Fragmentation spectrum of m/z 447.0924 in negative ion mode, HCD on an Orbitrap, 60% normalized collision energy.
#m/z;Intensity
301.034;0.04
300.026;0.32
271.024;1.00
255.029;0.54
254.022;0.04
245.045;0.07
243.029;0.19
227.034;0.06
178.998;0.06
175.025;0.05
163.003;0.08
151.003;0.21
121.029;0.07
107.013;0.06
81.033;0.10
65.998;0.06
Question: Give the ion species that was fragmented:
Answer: [M-H]-
Question: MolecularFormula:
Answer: C21H20O11
Question: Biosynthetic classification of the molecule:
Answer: Shikimates and Phenylpropanoids / Flavonoids / Flavonols
Question: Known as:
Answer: quercitrin
Question: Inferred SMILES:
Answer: c1c(-c2oc3cc(O)cc(O)c3c(=O)c2OC2OC(C)C(O)C(O)C2O)ccc(O)c1O
